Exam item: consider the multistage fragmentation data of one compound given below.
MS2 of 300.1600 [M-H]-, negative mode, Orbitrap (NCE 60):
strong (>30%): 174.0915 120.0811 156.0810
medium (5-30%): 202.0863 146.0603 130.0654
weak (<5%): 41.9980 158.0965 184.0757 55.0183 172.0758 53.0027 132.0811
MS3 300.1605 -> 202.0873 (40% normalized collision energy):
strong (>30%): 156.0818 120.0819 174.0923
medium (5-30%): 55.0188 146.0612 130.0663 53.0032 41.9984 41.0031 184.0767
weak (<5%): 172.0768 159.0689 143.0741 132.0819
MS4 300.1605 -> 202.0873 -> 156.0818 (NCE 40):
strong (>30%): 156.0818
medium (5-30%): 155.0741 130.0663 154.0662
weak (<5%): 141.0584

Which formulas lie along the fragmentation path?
C18H22NO3- -(C6H10O)-> C12H12NO2- -(CH2O2)-> C11H10N-
Formula	C18H23NO3
Smiles	C12(CCCCC1)OC(=O)CC2C(=O)Nc1cc(C)ccc1C
